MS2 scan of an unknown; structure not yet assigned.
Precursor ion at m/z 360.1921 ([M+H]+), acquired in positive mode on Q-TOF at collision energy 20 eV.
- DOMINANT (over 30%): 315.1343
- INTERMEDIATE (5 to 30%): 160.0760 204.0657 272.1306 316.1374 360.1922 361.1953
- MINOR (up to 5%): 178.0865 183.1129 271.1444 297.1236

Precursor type [M+H]+; M(neutral) = 360.1921 - 1.0073 = 359.1848 Da.
Even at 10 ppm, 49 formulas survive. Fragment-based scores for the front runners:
C10H27FN7O4P +0.6 ppm, 80%
C19H25N3O4 +0.9 ppm, 81%
C12H25N9O2S -1.0 ppm, 81%
Parsimony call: C19H25N3O4 (+0.9 ppm, RDBE 9) beats C12H25N9O2S, which covers the fragments equally but needs more heteroatom kinds.
Interpretation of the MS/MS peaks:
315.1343 C17H19N2O4+, loss of dimethylamine or ethylamine (C2H7N)
272.1306 C16H18NO3+, loss of C3H8N2O
204.0657 C11H10NO3+, loss of C8H16N2O
183.1129 C9H15N2O2+, loss of C10H11NO2
160.0760 C10H10NO+, loss of C9H16N2O3
Substructure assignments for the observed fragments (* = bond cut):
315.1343 *C(=O)N1CCC(C(=O)N2CCc3cccc(C(=O)O)c3C2)CC1
272.1306 *CCC(CC*)C(=O)N1CCc2cccc(C(=O)O)c2C1
204.0657 *C(=O)N1CCc2cccc(C(=O)O)c2C1
183.1129 *C(=O)C1CCN(C(=O)N(C)C)CC1
Structure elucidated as CN(C)C(=O)N1CCC(C(=O)N2CCc3cccc(C(=O)O)c3C2)CC1; its formula is C19H25N3O4.
